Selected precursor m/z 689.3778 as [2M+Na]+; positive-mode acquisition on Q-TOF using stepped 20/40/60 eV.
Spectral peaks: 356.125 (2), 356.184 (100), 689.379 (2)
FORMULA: C19H27NO4
